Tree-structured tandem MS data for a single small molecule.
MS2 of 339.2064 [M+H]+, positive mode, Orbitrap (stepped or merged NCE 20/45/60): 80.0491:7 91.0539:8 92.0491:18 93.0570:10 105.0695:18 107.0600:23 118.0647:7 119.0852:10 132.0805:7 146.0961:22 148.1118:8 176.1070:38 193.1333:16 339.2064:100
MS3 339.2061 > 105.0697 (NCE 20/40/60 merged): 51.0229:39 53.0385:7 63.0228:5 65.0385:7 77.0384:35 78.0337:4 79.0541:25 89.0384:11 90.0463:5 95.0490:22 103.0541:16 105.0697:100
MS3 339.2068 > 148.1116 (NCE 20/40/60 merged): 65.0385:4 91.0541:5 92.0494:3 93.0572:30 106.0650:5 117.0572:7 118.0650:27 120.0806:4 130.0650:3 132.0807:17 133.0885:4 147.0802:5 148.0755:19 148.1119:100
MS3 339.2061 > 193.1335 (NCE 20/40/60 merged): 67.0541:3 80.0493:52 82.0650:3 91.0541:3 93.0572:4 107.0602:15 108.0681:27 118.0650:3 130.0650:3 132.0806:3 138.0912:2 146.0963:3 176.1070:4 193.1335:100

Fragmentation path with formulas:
C21H27N2O2+ -(C13H18N2O2)-> C8H9+
C21H27N2O2+ -(C11H13NO2)-> C10H14N+
C21H27N2O2+ -(C10H10O)-> C11H17N2O+
What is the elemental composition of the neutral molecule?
C21H26N2O2
Proposed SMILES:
Cc1ccccc1CCC(=O)NC(c1cccnc1)C1CCOCC1
